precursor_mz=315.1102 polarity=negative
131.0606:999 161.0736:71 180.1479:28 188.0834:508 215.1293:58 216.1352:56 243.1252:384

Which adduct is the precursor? [M-H]-. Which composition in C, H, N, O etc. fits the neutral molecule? C15H16N4O4. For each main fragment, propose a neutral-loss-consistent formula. 243.1252 C13H15N4O-; 215.1293 C12H15N4-; 188.0834 C10H10N3O-; 161.0736 C9H9N2O-; 131.0606 C8H7N2-. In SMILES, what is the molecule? Cn1nc(C(=O)N2CCN(C(=O)C(=O)O)CC2)c2ccccc21. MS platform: Bruker timsTOF Pro 2. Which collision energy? 20/40/60 eV combined. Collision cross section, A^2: 249.7.
